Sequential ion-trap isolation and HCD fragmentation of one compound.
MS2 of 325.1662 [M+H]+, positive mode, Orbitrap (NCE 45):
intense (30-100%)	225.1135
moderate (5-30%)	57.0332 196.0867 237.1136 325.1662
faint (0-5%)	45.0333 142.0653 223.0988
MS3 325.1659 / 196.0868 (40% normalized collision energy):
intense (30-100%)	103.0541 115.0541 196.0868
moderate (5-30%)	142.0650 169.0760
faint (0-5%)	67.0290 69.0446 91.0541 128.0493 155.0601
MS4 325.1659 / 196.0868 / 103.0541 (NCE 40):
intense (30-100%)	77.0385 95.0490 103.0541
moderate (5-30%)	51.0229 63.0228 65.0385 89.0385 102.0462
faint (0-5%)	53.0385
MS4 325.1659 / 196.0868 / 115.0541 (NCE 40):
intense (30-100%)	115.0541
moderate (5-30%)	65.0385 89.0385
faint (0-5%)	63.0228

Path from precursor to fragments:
C18H21N4O2+, minus C6H11NO2 gives C12H10N3+
{"formula": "C18H20N4O2", "name": "N-[(1,4-dioxan-2-yl)methyl]-N-methyl-5-phenylpyrazolo[1,5-a]pyrimidin-7-amine", "smiles": "CN(CC1COCCO1)c1cc(-c2ccccc2)nc2ccnn12"}
